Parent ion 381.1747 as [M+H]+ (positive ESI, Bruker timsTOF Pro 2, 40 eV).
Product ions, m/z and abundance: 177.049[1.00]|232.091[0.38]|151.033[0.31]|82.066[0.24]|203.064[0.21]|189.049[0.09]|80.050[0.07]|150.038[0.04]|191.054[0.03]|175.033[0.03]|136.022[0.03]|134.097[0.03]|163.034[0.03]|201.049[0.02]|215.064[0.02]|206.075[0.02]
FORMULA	C21H24N4OS
SMILES	Cc1cccc(C)c1NC(=O)CN1CCN(c2nc3ccccc3s2)CC1
NAME	2-[4-(1,3-benzothiazol-2-yl)piperazin-1-yl]-N-(2,6-dimethylphenyl)acetamide
